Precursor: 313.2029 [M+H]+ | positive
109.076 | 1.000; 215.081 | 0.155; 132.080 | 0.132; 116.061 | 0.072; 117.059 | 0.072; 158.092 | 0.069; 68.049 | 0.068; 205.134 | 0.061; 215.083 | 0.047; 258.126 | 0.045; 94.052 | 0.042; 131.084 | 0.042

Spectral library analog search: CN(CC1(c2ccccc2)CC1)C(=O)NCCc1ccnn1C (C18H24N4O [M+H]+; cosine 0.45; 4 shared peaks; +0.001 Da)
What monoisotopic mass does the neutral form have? 312.1950
Elemental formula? C18H24N4O
Precursor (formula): C18H25N4O+
Major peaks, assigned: 205.134 C12H17N2O+, 132.080 C9H10N+, 131.084 C10H11+, 117.059 C8H7N+, 116.061 C9H8+, 109.076 C6H9N2+, 94.052 C5H6N2+, 68.049 C4H6N+
Substructure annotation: urea, benzene ring, pyrazole
What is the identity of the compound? 3-[(2,3-dihydro-1H-inden-5-yl)methyl]-1-methyl-1-[1-(1-methyl-1H-pyrazol-4-yl)ethyl]urea
Report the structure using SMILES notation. CC(c1cnn(C)c1)N(C)C(=O)NCc1ccc2c(c1)CCC2
Which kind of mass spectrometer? Bruker timsTOF Pro 2
Collision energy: 20/40/60 eV combined
CCS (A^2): 179.1
